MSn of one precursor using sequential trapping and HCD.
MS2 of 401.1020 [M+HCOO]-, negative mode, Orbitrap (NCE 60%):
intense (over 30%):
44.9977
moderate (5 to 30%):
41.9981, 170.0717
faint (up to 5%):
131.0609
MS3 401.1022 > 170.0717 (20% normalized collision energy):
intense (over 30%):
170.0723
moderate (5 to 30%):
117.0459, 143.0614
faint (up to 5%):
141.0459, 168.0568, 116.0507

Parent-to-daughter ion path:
C19H18ClN4O4- -(C9H10ClNO4)-> C10H8N3-
Q: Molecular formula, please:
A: C18H17ClN4O2
Q: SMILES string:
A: COc1cc(Cl)cc(C(=O)NCCc2cnn(-c3ccccc3)n2)c1
